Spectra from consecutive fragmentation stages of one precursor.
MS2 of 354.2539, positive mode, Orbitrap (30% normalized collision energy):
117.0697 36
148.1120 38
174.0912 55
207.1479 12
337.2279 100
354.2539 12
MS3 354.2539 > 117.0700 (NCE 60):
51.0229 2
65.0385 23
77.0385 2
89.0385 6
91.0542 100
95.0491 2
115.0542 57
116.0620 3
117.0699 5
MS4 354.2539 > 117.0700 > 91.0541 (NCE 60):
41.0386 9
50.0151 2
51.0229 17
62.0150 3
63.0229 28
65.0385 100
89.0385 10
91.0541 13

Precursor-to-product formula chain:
C22H32N3O+ -(C13H23N3O)-> C9H9+ -(C2H2)-> C7H7+
{"adduct": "[M+H]+", "formula": "C22H31N3O", "smiles": "CN(C(=O)NCC1(N)C2CC3CC(C2)CC1C3)C1Cc2ccccc2C1"}
